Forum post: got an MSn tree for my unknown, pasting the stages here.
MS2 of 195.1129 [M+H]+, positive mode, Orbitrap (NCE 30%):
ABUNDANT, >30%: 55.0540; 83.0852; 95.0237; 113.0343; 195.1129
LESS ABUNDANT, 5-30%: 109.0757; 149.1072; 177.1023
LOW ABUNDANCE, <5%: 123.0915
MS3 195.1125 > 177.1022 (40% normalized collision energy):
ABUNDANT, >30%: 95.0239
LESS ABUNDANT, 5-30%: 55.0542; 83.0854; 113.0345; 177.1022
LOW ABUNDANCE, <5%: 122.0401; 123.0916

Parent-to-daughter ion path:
C10H15N2O2+ -(H2O)-> C10H13N2O+
Formula	C10H14N2O2
Smiles	O=C(O)c1ccn(C2CCCCC2)n1
